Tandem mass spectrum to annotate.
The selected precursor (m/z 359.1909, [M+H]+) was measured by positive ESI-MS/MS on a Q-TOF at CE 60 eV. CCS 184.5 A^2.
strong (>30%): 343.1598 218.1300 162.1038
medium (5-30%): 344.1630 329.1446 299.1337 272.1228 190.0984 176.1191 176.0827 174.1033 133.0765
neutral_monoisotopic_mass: 358.1827. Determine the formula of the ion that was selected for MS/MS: C19H27N4OS+. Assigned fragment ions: 343.1598 C18H23N4OS+, 218.1300 C12H16N3O+, 176.1191 C10H14N3+, 162.1038 C9H12N3+, 133.0765 C8H9N2+. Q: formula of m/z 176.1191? C10H14N3+. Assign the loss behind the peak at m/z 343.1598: CH4. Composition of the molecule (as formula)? C19H26N4OS. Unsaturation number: 9. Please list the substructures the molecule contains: aniline nitrogen, morpholine, thiazole, pyrimidine. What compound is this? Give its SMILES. C1CN(c2cc(C)nc(C3CC3)n2)CC(c2nc(C(C)(C)C)cs2)O1.
